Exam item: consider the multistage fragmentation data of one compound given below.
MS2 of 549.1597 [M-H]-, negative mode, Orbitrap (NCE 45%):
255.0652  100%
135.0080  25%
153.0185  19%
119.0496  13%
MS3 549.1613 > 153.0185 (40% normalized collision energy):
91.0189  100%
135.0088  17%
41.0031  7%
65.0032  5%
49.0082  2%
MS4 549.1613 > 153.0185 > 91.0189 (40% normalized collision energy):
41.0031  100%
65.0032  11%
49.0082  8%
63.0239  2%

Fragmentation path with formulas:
C26H29O13- -(C19H24O9)-> C7H5O4- -(CH2O3)-> C6H3O-
Q: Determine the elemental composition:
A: C26H30O13
Q: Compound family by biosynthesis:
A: Shikimates and Phenylpropanoids; Flavonoids; Chalcones
Q: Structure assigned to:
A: Isoliquiritin apioside
Q: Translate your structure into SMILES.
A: O=C(C=Cc1ccc(OC2OC(CO)C(O)C(O)C2OC2OCC(O)(CO)C2O)cc1)c1ccc(O)cc1O
